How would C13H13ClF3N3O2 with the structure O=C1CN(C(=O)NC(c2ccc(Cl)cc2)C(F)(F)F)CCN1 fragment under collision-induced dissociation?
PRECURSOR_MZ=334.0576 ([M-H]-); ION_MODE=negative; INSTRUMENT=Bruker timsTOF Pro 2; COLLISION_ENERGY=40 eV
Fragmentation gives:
135.9968 3
175.9905 27 C9H3ClNO-
178.0046 9
210.0010 10
213.9874 100 C9H3ClF2NO-
223.0082 24 C10H5ClFN2O-
224.0136 13
Ion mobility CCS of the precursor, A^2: 180.3
